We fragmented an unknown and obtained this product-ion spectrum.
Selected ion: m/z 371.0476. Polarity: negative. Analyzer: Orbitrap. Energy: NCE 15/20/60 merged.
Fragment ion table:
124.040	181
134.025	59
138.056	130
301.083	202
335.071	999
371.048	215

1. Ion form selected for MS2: [M+Cl]-
2. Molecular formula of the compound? C15H16N2O5S
3. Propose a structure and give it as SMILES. CC1SC(C)C(=O)N(CC(=O)Nc2ccc3c(c2)OCO3)C1=O
